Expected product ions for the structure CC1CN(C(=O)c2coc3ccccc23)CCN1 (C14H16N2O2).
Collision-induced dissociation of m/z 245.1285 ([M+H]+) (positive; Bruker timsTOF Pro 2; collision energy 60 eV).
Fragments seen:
INTENSE:
89.0397 [C7H5+] / 145.0291 [C9H5O2+]
MODERATE:
117.0343 [C8H5O+]
CCS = 158.6
